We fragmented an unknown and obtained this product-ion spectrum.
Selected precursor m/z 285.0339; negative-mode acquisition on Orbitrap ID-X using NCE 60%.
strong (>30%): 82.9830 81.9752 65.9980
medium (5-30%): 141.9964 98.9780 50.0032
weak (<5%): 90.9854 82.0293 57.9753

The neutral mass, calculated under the [M-H]- assumption, is 285.0339 + 1.0073 = 286.0412 Da.
5 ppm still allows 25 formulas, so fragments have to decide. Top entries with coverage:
C14H10N2O3S -0.1 ppm, 100%
C8H11N6O2PS +3.5 ppm, 100%
C11H11FN2O4S -4.1 ppm, 100%
Tie-break: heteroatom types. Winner C14H10N2O3S (-0.1 ppm, RDBE 11); runner-up C8H11N6O2PS needs more element kinds.
Product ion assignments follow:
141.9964 C5H4NO2S-, loss of C9H5NO
98.9780 C3HNOS-, loss of C11H8NO2
82.9830 C3HNS-, loss of C11H8NO3
81.9752 C3NS-, loss of C11H9NO3
Correct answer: COC(=O)c1csc(C(=O)c2c[nH]c3ccccc23)n1 with formula C14H10N2O3S
Compound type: Organoheterocyclic compounds > Indoles and derivatives > Indolecarboxylic acids and derivatives
